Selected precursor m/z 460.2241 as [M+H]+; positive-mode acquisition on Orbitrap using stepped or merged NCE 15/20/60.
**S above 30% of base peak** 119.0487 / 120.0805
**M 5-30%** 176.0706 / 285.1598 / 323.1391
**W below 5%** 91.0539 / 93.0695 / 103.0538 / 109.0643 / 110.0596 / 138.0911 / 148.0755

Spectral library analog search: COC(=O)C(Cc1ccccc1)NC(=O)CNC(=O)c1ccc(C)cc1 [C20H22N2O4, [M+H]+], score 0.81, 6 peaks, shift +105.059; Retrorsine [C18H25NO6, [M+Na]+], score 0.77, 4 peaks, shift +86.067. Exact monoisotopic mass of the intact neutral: 459.2158. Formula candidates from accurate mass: C25H34NO5P (-1.4 ppm), C27H29N3O4 (+2.2 ppm), C18H36Cl2FN5O3 (-2.4 ppm), C25H31F2N3OS (+2.7 ppm); 72 CHNOPSFCl formulas within 5 ppm. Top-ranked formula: C27H29N3O4. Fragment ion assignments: 323.1391 C19H19N2O3+; 285.1598 C17H21N2O2+; 176.0706 C10H10NO2+; 120.0805 C8H10N+; 119.0487 C8H7O+. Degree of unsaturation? 15. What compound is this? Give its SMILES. CCOc1ccc(NC(=O)C(Cc2ccccc2)NC(=O)CNC(=O)c2ccc(C)cc2)cc1.
